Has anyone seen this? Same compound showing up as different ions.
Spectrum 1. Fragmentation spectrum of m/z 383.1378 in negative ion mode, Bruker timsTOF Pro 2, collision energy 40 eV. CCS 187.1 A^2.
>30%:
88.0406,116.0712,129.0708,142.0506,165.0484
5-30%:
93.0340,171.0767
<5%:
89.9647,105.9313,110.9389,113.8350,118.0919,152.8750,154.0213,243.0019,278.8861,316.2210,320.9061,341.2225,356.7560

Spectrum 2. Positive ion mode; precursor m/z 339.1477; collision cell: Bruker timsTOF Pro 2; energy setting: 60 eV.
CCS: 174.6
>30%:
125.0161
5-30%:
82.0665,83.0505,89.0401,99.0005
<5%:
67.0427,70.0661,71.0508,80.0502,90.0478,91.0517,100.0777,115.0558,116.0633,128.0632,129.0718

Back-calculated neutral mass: 338.1396 from 383.1378 as [M+HCOO]-; 338.1404 from 339.1477 as [M+H]+.
1. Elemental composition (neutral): C17H23ClN2O3
2. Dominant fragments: from the [M+HCOO]- precursor, 165.0484 C10H10Cl-; 142.0506 C6H8NO3-; 129.0708 C10H9-; 116.0712 C5H10NO2-; 88.0406 C3H6NO2-
3. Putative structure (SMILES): O=C(NCC1(O)CCOC1)NCC1(c2ccccc2Cl)CCC1
4. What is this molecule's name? 3-{[1-(2-chlorophenyl)cyclobutyl]methyl}-1-[(3-hydroxyoxolan-3-yl)methyl]urea
